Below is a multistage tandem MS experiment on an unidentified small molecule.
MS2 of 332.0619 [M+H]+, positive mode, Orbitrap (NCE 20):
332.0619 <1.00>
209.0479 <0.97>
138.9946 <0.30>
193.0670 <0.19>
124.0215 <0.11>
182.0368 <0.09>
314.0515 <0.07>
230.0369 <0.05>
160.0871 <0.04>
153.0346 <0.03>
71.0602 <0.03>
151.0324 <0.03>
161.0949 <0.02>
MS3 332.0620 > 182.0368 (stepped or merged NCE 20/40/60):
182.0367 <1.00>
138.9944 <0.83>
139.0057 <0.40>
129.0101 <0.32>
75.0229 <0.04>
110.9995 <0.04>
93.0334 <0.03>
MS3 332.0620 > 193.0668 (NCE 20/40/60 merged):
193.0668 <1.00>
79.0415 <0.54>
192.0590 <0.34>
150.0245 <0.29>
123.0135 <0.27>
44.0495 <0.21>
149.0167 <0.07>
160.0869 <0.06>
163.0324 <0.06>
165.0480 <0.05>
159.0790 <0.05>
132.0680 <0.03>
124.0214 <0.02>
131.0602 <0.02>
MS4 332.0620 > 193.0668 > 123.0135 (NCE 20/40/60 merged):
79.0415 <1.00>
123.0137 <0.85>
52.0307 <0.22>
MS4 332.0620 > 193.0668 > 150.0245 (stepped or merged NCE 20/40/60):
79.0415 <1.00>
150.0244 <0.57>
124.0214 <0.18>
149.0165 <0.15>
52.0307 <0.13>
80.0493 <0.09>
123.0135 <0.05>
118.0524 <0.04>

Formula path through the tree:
C16H15ClN3OS+ -(C7H6N2S)-> C9H9ClNO+
C16H15ClN3OS+ -(C7H4ClO)-> C9H11N3S+ -(C3H6N2)-> C6H5NS+
C16H15ClN3OS+ -(C7H4ClO)-> C9H11N3S+ -(C2H5N)-> C7H6N2S+
1. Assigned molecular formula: C16H14ClN3OS
2. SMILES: N1=C(SCc2cccnc2)N(C(=O)c2cccc(Cl)c2)CC1
